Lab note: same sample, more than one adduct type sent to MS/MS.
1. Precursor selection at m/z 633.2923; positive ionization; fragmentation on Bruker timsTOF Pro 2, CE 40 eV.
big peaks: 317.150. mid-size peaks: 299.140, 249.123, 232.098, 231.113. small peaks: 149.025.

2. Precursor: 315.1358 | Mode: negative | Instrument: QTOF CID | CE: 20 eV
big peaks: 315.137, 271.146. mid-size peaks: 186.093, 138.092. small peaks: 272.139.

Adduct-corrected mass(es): 316.1425 from 633.2923 as [2M+H]+, 316.1431 from 315.1358 as [M-H]-.
{"formula": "C17H20N2O4", "fragments": "from the [2M+H]+ precursor, 317.150 C17H21N2O4+; 299.140 C17H19N2O3+; 249.123 C13H17N2O3+; 232.098 C13H14NO3+; 231.113 C13H15N2O2+", "smiles": "c1ccc(C(=O)O)cc1C(=O)N1CCC(NC(=O)C2CC2)CC1"}
